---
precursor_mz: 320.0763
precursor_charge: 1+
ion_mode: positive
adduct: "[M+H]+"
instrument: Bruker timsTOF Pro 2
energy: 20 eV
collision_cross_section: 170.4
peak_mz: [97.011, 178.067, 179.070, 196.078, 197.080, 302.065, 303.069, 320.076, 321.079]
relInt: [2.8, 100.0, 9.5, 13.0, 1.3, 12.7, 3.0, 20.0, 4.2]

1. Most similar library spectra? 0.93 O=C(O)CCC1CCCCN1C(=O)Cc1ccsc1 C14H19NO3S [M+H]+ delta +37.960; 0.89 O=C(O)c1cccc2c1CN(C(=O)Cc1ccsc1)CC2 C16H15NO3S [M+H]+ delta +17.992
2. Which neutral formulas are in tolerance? C16H14FNO3S (+3.7 ppm), C9H17ClF2N3O3P (+8.2 ppm), C8H13ClF3N5O3 (+9.8 ppm); 66 CHNOPSFCl formulas within 10 ppm
3. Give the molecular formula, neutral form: C16H14FNO3S
4. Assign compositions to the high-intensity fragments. 302.065 C16H13FNO2S+, 196.078 C10H11FNO2+, 178.067 C10H9FNO+
5. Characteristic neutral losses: H2O (water) to 302.065
6. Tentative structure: O=C(O)c1ccc(F)c2c1CN(C(=O)Cc1ccsc1)CC2
